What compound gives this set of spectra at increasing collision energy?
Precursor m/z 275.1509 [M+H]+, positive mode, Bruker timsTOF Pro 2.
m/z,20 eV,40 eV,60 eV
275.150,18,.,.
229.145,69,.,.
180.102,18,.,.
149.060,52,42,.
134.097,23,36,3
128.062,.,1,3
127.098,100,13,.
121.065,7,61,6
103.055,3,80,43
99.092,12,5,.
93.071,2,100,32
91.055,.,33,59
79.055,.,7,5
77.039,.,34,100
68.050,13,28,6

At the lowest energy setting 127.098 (C5H11N4+) is the base peak; at the highest, 77.039 (C6H5+) is.
Fragments: 229.145 C13H17N4+; 180.102 C10H14NO2+; 149.060 C9H9O2+; 134.097 C9H12N+; 127.098 C5H11N4+; 121.065 C8H9O+; 103.055 C8H7+; 93.071 C7H9+
Formula: C14H18N4O2
Name: 2-{methyl[(1-methyl-1H-1,2,3-triazol-4-yl)methyl]amino}-2-(2-methylphenyl)acetic acid
Smiles: Cc1ccccc1C(C(=O)O)N(C)Cc1cn(C)nn1
